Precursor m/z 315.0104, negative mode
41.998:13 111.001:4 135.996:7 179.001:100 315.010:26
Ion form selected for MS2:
[M-H]-
What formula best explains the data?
C14H9ClN4OS
Composition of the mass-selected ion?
C14H8ClN4OS-
For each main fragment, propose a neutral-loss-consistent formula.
135.996 C7H3ClN-, 111.001 C6H4Cl-, 41.998 CNO-
Structure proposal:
N(C(=O)c1ccc(Cl)cc1)c1nnc(-c2cccnc2)s1
MS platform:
Orbitrap ID-X, MSn scans merged into one pseudo-MS2
CE:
stepped or merged NCE 20/40/45/60
